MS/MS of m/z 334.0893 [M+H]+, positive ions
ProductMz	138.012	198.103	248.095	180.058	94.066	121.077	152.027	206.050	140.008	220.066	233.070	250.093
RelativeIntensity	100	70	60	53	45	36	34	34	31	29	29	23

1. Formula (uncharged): C15H16ClN5S
2. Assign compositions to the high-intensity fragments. 248.095 C13H15ClN3+; 206.050 C8H8N5S+; 198.103 C12H12N3+; 121.077 C7H9N2+; 94.066 C6H8N+
3. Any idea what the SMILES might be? CC(C)c1c(NCc2nncs2)cnn1-c1ccccc1Cl
4. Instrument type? Bruker timsTOF Pro 2
5. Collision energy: 40 eV
6. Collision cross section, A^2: 174.6
